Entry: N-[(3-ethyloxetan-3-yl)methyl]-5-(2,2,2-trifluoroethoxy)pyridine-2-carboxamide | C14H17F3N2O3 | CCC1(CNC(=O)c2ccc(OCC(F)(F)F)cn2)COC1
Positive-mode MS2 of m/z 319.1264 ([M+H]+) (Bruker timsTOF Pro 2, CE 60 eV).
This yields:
76.019,6; 93.022,12; 96.025,3; 101.021,4 C2H4F3O+; 108.026,4; 128.032,5; 156.026,13; 176.033,100 C7H5F3NO+; 194.043,12
